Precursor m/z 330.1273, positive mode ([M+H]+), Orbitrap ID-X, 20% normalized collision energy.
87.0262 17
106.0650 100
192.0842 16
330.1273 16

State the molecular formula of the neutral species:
C17H19N3O2S
Assign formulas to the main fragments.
106.0650 C7H8N+, 87.0262 C4H7S+
Detected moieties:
amide; thioether; pyridine
SMILES:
O=C(NCCc1ccncc1)c1ccc(OC2CCSC2)nc1
